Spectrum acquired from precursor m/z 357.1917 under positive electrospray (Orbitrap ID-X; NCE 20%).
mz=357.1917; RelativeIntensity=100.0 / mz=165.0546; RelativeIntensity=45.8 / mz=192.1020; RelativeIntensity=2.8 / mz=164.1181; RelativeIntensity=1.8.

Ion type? [M+H]+. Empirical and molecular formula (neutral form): C19H24N4O3. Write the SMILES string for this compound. COc1ccc(C(=O)N2CCC(Nc3ccnc(C)n3)CC2)cc1OC.
